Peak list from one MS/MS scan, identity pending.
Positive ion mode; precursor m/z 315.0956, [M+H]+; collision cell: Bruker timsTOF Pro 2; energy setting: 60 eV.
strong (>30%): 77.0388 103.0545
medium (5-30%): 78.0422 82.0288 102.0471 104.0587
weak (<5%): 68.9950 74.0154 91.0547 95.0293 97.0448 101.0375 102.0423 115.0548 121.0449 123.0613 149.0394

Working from [M+H]+: M = 315.0956 - 1.0073 = 314.0883 Da.
Mass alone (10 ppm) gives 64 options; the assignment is C14H13F3N2O3, error +1.6 ppm, RDBE 8.
Key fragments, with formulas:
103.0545 C8H7+, loss of C6H7F3N2O3
82.0288 C4H4NO+, loss of C10H10F3NO2
77.0388 C6H5+, loss of C8H9F3N2O3; phenyl
68.9950 CF3+, loss of C13H14N2O3
Structural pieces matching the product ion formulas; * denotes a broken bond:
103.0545 *CCc1ccc(*)cc1
82.0288 *c1cc(C)no1
77.0388 *c1ccc(*)cc1
68.9950 *C(F)(F)F
The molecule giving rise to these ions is Cc1cc(C(=O)NCCc2ccc(OC(F)(F)F)cc2)on1 (C14H13F3N2O3).
